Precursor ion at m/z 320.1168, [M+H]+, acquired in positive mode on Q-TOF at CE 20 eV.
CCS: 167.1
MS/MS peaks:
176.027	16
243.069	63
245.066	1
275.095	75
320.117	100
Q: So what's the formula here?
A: C16H18ClN3O2
Q: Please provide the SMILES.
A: COC1CC(C(N)=O)N(Cc2cc(Cl)cc3cccnc23)C1
